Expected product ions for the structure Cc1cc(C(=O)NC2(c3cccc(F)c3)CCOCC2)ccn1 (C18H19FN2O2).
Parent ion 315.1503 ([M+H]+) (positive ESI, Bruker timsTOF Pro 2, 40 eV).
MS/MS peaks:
(94.066,14) C6H8N+
(109.076,8) C6H9N2+
(137.071,100) C7H9N2O+
